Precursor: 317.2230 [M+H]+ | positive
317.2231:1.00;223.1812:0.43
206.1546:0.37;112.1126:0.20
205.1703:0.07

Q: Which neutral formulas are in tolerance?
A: C19H28N2O2 (+2.0 ppm), C14H28F4N2O (+6.2 ppm), C12H25FN8O (+6.9 ppm); 12 CHNOPSFCl formulas within 10 ppm
Q: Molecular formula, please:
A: C19H28N2O2
Q: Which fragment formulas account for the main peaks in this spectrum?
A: 223.1812 C13H23N2O+; 206.1546 C13H20NO+; 205.1703 C13H21N2+; 112.1126 C7H14N+
Q: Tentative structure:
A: C1CCCN(C(=O)C2CC=CC2)CC1CNC(=O)C1CC=CC1
Q: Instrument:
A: Bruker timsTOF Pro 2
Q: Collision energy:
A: 20 eV
Q: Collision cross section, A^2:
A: 178.8
